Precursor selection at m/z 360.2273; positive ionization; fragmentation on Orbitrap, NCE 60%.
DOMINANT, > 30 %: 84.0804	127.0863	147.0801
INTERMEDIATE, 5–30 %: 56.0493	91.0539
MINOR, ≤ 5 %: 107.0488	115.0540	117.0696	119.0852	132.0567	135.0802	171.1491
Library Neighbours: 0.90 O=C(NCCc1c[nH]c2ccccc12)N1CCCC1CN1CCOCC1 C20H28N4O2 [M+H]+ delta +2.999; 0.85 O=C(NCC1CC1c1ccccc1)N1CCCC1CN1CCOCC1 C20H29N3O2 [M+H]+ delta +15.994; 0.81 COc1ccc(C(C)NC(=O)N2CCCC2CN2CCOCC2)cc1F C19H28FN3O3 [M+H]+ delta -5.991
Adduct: [M+H]+
Neutral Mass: 359.2209
Candidate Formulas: C15H30ClN7O (0.0 ppm), C18H31F2N3S (-1.8 ppm), C20H29N3O3 (-2.4 ppm); 15 CHNOPSFCl formulas within 5 ppm
Formula: C20H29N3O3
Diagnostic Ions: 91.0539 = benzyl/tropylium
Smiles: COc1cccc2c1CCC2NC(=O)N1CCCC1CN1CCOCC1
